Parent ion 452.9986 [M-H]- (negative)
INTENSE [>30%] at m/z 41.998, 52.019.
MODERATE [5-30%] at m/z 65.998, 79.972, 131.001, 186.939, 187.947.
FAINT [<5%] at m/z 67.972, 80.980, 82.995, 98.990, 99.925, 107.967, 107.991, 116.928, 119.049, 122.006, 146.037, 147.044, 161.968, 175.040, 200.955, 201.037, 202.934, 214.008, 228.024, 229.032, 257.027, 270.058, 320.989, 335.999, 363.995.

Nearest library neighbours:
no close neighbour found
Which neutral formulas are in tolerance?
C18H15ClN2O6S2 (-0.3 ppm), C25H8F2N2OS2 (+2.8 ppm), C17H10ClF6N2O2P (-3.1 ppm), C10H13ClF6N2O7S (+5.0 ppm); 213 CHNOPSFCl formulas within 5 ppm
Elemental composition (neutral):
C18H15ClN2O6S2
Identify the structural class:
Organoheterocyclic compounds / Benzodioxoles
Which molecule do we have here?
Sitaxsentan
Canonical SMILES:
Cc1cc2c(cc1CC(=O)c1sccc1S(=O)(=O)Nc1onc(C)c1Cl)OCO2
MS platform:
Orbitrap ID-X
CE:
NCE 60%
